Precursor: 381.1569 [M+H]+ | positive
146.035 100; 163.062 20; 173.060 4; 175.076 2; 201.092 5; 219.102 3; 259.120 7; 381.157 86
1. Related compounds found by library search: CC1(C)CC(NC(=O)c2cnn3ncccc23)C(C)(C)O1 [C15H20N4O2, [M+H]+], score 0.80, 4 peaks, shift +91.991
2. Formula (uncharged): C20H20N4O4
3. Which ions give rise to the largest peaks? 259.120 C13H15N4O2+, 201.092 C13H13O2+, 173.060 C11H9O2+, 163.062 C7H7N4O+, 146.035 C7H4N3O+
4. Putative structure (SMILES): O=C(NCC1(c2ccc3c(c2)OCO3)CCOCC1)c1cnn2cccnc12
5. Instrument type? Bruker timsTOF Pro 2
6. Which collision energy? 20 eV
7. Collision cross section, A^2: 189.8
